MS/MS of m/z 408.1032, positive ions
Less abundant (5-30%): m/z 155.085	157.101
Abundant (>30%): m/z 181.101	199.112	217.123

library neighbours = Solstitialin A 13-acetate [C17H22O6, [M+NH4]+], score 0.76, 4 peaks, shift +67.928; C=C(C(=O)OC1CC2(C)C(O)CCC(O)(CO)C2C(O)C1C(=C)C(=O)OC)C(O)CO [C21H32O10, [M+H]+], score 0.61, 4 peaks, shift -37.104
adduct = [M+H]+
formula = C20H22ClNO4S
fragments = 217.123 C14H17O2+, 199.112 C14H15O+, 181.101 C14H13+
groups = carboxylic acid; sulfonamide; benzene ring; aryl chloride
smiles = Cc1ccc2c(c1CCC(=O)O)CCC(NS(=O)(=O)c1ccc(Cl)cc1)C2
name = terutroban
instrument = Orbitrap ID-X
collision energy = NCE 15
